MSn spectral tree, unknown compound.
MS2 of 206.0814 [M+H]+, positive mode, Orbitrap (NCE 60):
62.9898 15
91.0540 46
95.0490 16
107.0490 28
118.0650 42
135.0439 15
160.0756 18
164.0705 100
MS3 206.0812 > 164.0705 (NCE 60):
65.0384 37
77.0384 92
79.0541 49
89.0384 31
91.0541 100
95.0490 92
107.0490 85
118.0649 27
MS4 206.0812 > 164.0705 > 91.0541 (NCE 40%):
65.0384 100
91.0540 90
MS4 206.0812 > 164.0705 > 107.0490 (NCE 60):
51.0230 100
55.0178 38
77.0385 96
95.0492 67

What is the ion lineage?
C11H12NO3+ -(C2H2O)-> C9H10NO2+ -(C2H3NO2)-> C7H7+
C11H12NO3+ -(C2H2O)-> C9H10NO2+ -(C2H3NO)-> C7H7O+
Which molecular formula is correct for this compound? C11H11NO3
Predicted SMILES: CN1C(=O)CCc2cc(C(=O)O)ccc21
What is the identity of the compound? 1-methyl-2-oxo-1,2,3,4-tetrahydroquinoline-6-carboxylic acid
